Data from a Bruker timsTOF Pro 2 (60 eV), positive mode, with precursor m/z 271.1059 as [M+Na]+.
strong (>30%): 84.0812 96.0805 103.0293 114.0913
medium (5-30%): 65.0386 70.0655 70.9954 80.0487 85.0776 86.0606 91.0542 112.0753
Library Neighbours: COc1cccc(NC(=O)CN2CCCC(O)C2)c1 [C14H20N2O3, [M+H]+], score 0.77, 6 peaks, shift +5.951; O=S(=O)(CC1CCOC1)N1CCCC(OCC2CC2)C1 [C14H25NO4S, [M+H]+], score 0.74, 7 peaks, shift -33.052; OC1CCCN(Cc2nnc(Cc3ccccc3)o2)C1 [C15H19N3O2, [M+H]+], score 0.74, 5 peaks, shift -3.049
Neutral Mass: 248.1161
Formula: C13H16N2O3
Fragments: 114.0913 C6H12NO+; 103.0293 C6H3N2+; 84.0812 C5H10N+
Diagnostic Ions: 84.0812 = tetrahydropyridinium (piperidine type)
Smiles: OC1CCCN(Cc2cc(-c3ccco3)on2)C1
